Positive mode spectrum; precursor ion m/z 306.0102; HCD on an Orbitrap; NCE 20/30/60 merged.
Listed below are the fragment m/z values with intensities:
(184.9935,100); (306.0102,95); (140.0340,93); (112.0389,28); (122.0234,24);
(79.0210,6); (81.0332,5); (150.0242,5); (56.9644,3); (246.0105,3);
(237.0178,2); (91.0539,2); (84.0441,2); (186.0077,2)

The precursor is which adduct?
[M+H]+
Computed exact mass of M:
305.0026
Q: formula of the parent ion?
C13H9ClN3O2S+
Main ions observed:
184.9935 C7H6ClN2S+; 150.0242 C7H6N2S+; 122.0234 C6H4NO2+
Composition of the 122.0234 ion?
C6H4NO2+
Assign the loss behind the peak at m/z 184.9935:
C6H3NO2
What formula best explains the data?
C13H8ClN3O2S
Total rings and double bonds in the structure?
11
Functional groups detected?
amide, benzene ring, pyridine, thiazole, aryl chloride
Structure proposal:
c1ccc2sc(NC(=O)c3ccc[nH]c3=O)nc2c1Cl
